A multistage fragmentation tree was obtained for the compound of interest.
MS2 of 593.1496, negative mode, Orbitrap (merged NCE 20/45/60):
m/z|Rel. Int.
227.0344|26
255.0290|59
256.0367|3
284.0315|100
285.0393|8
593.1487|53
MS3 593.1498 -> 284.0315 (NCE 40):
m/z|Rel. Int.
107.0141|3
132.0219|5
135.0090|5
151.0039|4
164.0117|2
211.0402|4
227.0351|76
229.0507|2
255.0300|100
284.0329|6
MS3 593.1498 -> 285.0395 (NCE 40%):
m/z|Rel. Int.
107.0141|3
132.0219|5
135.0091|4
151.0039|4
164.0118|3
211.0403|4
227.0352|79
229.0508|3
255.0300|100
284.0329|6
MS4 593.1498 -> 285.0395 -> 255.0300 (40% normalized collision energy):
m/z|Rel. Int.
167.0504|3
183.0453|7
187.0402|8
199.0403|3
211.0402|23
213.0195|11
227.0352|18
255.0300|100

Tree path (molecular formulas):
C27H29O15- -(C12H21O9)-> C15H8O6-
C27H29O15- -(C12H20O9)-> C15H9O6- -(CH2O)-> C14H7O5-
{"adduct": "[M-H]-", "formula": "C27H30O15", "class": "Flavonoids / Flavonoid glycosides", "np_class": "Shikimates and Phenylpropanoids > Flavonoids > Flavonols", "smiles": "o1c(-c2ccc(O)cc2)c(OC2OC(CO)C(O)C(O)C2OC2OC(C)C(O)C(O)C2O)c(=O)c2c(O)cc(O)cc12", "name": "kaempferol 3-neohesperidoside"}
